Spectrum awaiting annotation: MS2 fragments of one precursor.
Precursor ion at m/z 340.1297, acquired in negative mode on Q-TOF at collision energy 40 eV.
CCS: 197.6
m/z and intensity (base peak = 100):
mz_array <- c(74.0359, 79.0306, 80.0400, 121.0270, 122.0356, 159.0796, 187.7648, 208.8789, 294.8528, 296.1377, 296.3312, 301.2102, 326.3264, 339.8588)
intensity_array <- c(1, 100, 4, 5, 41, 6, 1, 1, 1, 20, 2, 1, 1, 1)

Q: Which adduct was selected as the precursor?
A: [M-H]-
Q: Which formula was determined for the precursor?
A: C18H18N3O4-
Q: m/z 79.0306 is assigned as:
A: C4H3N2-
Q: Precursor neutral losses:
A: CO2 (carbon dioxide) to 296.1377
Q: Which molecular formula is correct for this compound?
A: C18H19N3O4
Q: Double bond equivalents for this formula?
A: 11
Q: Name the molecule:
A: 5-{[1-(4-methoxyphenyl)cyclopentyl]carbamoyl}pyrazine-2-carboxylic acid
Q: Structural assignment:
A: COc1ccc(C2(NC(=O)c3cnc(C(=O)O)cn3)CCCC2)cc1
